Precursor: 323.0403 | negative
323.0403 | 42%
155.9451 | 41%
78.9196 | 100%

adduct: [M-H]-
formula: C14H17BrN2O2
fragments: 155.9451 C5H3BrN-; 78.9196 Br-
smiles: C=C(C)C1OCCC1CNC(=O)c1ccncc1Br
instrument: Bruker timsTOF Pro 2
collision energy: 20 eV
ccs: 166.2
